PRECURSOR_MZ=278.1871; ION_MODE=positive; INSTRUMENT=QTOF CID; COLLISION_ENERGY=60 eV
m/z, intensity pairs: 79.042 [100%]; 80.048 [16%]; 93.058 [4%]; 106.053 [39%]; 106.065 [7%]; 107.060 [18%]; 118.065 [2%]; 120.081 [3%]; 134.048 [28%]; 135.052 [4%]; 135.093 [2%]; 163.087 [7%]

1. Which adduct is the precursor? [M+H]+
2. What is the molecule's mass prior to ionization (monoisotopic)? 277.1790
3. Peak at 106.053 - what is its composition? C6H6N2+
4. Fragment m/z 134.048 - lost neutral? C8H18NO
5. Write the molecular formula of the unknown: C15H23N3O2
6. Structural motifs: urea, pyridine, morpholine
7. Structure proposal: CCC(NC(=O)N1CC(C)OC(C)C1)c1ccncc1
